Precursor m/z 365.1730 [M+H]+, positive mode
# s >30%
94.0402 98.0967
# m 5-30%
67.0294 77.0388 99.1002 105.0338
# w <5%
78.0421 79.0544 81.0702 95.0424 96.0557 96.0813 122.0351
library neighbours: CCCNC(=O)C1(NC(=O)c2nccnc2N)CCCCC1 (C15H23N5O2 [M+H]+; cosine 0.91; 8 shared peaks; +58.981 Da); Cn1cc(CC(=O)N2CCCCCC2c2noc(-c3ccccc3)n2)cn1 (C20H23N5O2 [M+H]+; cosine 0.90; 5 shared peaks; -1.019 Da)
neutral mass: 364.1648
candidate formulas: C18H25ClN4O2 (-2.4 ppm), C19H20N6O2 (+2.6 ppm), C14H21ClN10 (+5.0 ppm); 75 CHNOPSFCl formulas within 10 ppm
formula: C19H20N6O2
fragments: 105.0338 C7H5O+; 98.0967 C6H12N+; 94.0402 C4H4N3+; 77.0388 C6H5+; 67.0294 C3H3N2+
diagnostic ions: 77.0388 = phenyl
smiles: Nc1nccnc1C(=O)N1CCCCCC1c1noc(-c2ccccc2)n1
instrument: Bruker timsTOF Pro 2
collision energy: 60 eV
ccs: 185.5
